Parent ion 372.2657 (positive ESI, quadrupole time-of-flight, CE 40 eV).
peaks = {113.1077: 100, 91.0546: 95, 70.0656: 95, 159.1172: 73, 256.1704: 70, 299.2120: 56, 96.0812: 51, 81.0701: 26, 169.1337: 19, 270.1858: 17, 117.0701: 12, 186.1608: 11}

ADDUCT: [M+H]+
NEUTRAL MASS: 371.2573
PRECURSOR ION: C22H34N3O2+
FRAGMENTS: 256.1704 C17H22NO+, 159.1172 C12H15+, 113.1077 C6H13N2+, 91.0546 C7H7+, 70.0656 C4H8N+
DIAGNOSTIC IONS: 91.0546 = benzyl/tropylium
FORMULA: C22H33N3O2
RDBE: 8
GROUPS: amide; tertiary amine; benzene ring; piperidine
SMILES: CN(C)C(=O)CN1CCC(NC(=O)C2CCC(c3ccccc3)CC2)CC1
